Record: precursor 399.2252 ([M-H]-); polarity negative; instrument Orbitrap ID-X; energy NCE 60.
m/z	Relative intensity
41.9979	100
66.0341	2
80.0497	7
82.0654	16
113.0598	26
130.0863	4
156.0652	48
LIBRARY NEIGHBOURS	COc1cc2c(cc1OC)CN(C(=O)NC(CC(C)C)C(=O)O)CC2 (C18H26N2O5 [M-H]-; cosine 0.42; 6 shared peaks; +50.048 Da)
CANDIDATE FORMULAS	C17H38FN2O3PS (0.0 ppm), C18H32N4O6 (+0.7 ppm), C16H32ClF3N6 (-1.1 ppm); 32 CHNOPSFCl formulas within 5 ppm
FORMULA	C18H32N4O6
SMILES	CCC(C)C(NC(=O)N1CCN(C(=O)NC(C(=O)O)C(C)CC)CC1)C(=O)O
